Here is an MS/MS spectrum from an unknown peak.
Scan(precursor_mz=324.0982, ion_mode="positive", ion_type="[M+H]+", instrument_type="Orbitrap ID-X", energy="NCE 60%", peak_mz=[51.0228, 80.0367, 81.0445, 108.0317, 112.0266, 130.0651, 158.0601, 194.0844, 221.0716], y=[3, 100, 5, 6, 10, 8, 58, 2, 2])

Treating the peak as [M+H]+ leaves a neutral of 324.0982 - 1.0073 = 323.0909 Da.
The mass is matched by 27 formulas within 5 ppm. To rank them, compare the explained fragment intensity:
C17H13N3O4 +1.0 ppm, 100%
C11H14N7O3P +4.2 ppm, 100%
C14H14FN3O5 -2.6 ppm, 99%
C12H14ClN7O2 +3.6 ppm, 99%
Equal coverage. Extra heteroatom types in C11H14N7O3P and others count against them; C17H13N3O4 stands (+1.0 ppm, RDBE 13).
Given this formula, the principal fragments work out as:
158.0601 C10H8NO+, loss of C7H6N2O3
130.0651 C9H8N+, loss of C8H6N2O4
108.0317 C5H4N2O+, loss of C12H10NO3
81.0445 C4H5N2+, loss of C13H9NO4
80.0367 C4H4N2+, loss of C13H10NO4
Identified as O=C(O)COc1ccc(NC(=O)c2ccnnc2)c2ccccc12 (molecular formula C17H13N3O4).
